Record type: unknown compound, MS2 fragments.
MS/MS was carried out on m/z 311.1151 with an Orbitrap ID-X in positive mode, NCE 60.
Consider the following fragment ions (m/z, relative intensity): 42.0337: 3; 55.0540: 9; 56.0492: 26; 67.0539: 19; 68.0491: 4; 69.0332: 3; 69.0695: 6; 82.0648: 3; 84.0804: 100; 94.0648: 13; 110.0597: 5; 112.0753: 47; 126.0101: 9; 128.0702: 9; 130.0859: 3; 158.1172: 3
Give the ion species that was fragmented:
[M+H]+
Can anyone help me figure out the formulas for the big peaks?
128.0702 C6H10NO2+; 126.0101 C6H5ClN+; 112.0753 C6H10NO+; 94.0648 C6H8N+; 84.0804 C5H10N+; 67.0539 C5H7+; 56.0492 C3H6N+; 55.0540 C4H7+
Give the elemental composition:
C15H19ClN2O3
Assigned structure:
CCOC(=O)C1CCN(C(=O)Nc2ccccc2Cl)CC1
